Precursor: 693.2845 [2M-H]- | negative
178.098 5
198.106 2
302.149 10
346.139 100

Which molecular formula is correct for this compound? C15H20F3N3O3. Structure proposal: CC(C)Cn1cc(C(=O)N2CC(C(=O)O)CC(C(F)(F)F)C2)cn1. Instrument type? Bruker timsTOF Pro 2. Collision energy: 40 eV. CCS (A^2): 249.6.
